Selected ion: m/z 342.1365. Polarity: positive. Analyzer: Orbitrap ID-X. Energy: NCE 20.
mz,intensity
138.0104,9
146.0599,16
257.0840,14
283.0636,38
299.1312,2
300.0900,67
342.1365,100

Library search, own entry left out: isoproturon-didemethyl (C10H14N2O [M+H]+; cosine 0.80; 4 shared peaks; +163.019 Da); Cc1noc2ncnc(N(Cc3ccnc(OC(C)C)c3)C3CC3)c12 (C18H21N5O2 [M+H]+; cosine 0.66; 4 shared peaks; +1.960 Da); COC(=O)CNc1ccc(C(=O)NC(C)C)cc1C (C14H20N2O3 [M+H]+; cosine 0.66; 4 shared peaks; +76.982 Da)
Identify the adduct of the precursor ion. [M+H]+
Possible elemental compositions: C19H20ClN3O (-0.8 ppm), C11H24ClN5O3S (+1.1 ppm), C10H24N5O4PS (+1.6 ppm), C20H15N5O (+4.6 ppm); 25 CHNOPSFCl formulas within 5 ppm
Which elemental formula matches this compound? C19H20ClN3O
Candidate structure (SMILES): CC(C)NC(=O)N1CC(c2ccccc2)C(c2ccc(Cl)cc2)=N1
